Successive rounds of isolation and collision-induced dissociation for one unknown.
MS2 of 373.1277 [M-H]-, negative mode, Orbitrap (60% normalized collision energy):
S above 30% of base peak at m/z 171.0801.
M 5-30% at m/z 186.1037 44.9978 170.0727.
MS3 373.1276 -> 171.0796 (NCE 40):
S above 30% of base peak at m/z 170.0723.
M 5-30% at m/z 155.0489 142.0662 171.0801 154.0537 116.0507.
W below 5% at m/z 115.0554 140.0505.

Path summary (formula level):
C19H16F3N4O- -(C9H7F3NO)-> C10H9N3-
Q: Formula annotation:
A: C19H17F3N4O
Q: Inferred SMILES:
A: Cc1nn(C)c(NC(=O)NCc2cc(F)c(F)c(F)c2)c1-c1ccccc1
